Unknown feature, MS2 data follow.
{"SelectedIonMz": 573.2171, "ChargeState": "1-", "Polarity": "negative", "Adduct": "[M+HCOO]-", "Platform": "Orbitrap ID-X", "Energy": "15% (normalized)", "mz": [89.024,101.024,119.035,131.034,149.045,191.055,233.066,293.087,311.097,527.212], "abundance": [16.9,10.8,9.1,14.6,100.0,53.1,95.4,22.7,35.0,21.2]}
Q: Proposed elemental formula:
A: C25H36O12
Q: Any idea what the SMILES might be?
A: OCC=CC#CC#CC=CCCC(CCO)OC1OC(CO)C(O)C(O)C1OC1OCC(O)C(O)C1O
Q: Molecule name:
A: Coreoside b
